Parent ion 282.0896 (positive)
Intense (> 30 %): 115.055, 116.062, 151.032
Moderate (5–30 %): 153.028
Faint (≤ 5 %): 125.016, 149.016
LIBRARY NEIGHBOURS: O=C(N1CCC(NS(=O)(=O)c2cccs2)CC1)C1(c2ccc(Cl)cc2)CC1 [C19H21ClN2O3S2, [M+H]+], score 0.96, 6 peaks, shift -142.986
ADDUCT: [M+H]+
FORMULA: C14H16ClNO3
FRAGMENTS: 151.032 C9H8Cl+, 116.062 C9H8+, 115.055 C9H7+
GROUPS: carboxylic acid; amide; benzene ring; aryl chloride
SMILES: CCN(CC(=O)O)C(=O)C1(c2cccc(Cl)c2)CC1
INSTRUMENT: Bruker timsTOF Pro 2
COLLISION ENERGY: 40 eV
CCS: 161.5
